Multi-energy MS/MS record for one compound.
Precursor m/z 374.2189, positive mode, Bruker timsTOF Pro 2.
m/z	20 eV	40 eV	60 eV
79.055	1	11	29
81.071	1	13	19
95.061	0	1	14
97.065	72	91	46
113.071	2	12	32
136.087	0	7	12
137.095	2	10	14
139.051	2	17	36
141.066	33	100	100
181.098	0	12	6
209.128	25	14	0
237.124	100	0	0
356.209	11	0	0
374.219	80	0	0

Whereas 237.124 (C12H17N2O3+) is the most intense fragment under gentle conditions, 141.066 (C6H9N2O2+) prevails under harsh ones.
Q: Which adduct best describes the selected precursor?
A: [M+H]+
Q: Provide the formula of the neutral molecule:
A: C19H27N5O3
Q: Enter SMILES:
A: Cc1cc(CNC(=O)c2c(C)nn(C)c2OCC2CCCCO2)nc(C)n1
